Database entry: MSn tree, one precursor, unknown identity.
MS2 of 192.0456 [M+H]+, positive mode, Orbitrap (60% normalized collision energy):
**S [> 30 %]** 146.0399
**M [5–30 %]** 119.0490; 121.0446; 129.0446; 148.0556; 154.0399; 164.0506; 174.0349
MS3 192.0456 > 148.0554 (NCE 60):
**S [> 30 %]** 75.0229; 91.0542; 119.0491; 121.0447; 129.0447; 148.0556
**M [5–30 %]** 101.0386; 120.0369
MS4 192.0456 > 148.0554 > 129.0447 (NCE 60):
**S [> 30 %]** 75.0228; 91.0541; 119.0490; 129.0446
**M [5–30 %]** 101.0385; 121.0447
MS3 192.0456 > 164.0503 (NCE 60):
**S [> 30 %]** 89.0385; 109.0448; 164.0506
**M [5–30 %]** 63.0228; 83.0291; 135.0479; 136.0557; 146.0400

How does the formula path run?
C10H7FNO2+ -(CO2)-> C9H7FN+
C10H7FNO2+ -(CO)-> C9H7FNO+
1. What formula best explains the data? C10H6FNO2
2. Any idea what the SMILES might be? O=C(O)c1ccc(F)c2ccncc12
